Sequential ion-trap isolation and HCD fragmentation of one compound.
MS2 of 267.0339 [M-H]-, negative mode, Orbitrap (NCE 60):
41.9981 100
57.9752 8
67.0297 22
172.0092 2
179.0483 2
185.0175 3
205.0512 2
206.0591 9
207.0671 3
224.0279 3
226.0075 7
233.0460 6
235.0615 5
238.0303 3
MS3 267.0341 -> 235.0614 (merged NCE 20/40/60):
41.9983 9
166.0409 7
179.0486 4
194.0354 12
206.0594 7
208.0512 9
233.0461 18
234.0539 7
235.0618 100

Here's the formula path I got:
C13H7N4OS- -(S)-> C13H7N4O-
1. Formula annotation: C13H8N4OS
2. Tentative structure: O=C1Nc2ccc3ncsc3c2C1=Cc1cnc[nH]1
